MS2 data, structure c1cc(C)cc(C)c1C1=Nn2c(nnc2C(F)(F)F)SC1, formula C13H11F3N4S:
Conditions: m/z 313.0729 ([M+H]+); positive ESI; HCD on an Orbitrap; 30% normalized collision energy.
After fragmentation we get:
m/z | 117.0572 | 130.0651 | 132.0807 | 144.0807 | 145.0885 | 176.0528 | 181.9993 | 200.0099 | 280.0932 | 298.0495 | 313.0726
RelativeIntensity | 4 | 3 | 100 | 21 | 29 | 37 | 25 | 20 | 3 | 11 | 8
label | - | C9H8N+ | C9H10N+ | C10H10N+ | - | C10H10NS+ | C4H3F3N3S+ | - | C13H11F3N4+ | C12H9F3N4S+ | C13H12F3N4S+
